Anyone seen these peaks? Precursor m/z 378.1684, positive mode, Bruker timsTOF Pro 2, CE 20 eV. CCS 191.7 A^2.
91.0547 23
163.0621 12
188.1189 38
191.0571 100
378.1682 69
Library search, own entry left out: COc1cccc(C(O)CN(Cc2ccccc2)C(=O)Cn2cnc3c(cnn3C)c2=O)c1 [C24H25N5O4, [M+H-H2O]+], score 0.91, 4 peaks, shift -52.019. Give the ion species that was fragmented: [M+H]+. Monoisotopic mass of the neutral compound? 377.1600. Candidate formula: C19H19N7O2. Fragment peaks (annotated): 191.0571 C8H7N4O2+; 188.1189 C11H14N3+; 163.0621 C7H7N4O+; 91.0547 C7H7+. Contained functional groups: amide, benzene ring, pyrazole, pyrimidine. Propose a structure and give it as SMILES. Cc1cc(NC(=O)Cn2cnc3c(cnn3C)c2=O)n(Cc2ccccc2)n1.
